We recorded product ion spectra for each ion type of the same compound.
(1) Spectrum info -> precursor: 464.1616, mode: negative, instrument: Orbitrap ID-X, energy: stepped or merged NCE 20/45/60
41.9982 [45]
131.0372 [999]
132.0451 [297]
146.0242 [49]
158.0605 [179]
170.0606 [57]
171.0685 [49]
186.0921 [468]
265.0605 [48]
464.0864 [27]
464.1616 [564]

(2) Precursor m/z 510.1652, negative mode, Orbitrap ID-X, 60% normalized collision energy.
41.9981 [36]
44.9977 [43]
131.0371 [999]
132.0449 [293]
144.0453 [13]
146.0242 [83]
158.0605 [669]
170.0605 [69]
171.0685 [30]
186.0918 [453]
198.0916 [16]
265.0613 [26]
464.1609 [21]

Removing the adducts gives 465.1689 from 464.1616 as [M-H]-; 465.1670 from 510.1652 as [M+HCOO]-.
- Molecular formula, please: C28H23N3O4
- What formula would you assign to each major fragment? from the [M+HCOO]- precursor, 186.0918 C12H12NO-, 158.0605 C10H8NO-, 146.0242 C8H4NO2-, 132.0449 C8H6NO-, 131.0371 C8H5NO-
- Enter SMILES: C1(C2CCN(C(=O)c3cccc(N4C(=O)c5ccccc5C4=O)c3)CC2)C(=O)Nc2ccccc21
